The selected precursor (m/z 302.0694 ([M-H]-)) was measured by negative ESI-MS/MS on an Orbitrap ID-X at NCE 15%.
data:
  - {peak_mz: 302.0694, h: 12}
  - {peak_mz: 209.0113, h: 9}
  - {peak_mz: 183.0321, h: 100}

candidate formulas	C7H18ClN5O4S (-0.4 ppm), C15H14ClN3O2 (-2.6 ppm), C7H16Cl2FN7O (-3.5 ppm), C10H11F2N5O4 (-4.1 ppm); 24 CHNOPSFCl formulas within 5 ppm
formula	C15H14ClN3O2
rdbe	10
groups	amide, urea, benzene ring, aryl chloride
smiles	O=C(Cc1ccccc1Cl)NNC(=O)Nc1ccccc1
